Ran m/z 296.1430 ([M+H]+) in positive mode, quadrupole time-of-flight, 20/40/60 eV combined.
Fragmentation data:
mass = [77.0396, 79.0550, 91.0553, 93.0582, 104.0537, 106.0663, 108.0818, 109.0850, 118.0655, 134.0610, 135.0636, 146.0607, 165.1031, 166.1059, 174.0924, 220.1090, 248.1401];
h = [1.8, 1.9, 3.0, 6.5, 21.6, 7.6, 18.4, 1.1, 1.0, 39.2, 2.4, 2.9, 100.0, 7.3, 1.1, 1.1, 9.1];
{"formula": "C14H21N3O2S", "smiles": "CNC(=O)c1ccc(NC(=O)C(N)CCSC)c(C)c1"}
